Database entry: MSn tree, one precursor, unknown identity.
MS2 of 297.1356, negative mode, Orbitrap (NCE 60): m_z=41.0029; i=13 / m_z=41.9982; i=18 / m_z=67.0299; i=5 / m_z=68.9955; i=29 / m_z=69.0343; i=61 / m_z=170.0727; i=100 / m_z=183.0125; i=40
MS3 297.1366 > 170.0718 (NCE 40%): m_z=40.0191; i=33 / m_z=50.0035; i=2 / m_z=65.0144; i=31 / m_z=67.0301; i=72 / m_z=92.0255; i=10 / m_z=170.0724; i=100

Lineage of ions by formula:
C16H17N4O2- -(C6H9NO2)-> C10H8N3-
ADDUCT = [M-H]-
FORMULA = C16H18N4O2
SMILES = NC(=O)C1(O)CCN(c2ccnc(-c3ccccc3)n2)CC1
NAME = 4-hydroxy-1-(2-phenylpyrimidin-4-yl)piperidine-4-carboxamide
